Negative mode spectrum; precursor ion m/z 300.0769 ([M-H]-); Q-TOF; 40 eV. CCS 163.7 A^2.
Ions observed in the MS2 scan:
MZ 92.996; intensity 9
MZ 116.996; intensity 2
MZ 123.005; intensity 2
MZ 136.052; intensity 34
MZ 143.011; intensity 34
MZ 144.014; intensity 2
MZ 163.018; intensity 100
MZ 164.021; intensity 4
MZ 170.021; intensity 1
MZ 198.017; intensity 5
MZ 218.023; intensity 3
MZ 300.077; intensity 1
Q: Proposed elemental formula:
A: C13H11F4N3O
Q: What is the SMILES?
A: c1cc(C(=O)Nc2c(C)n[nH]c2C)cc(C(F)(F)F)c1F
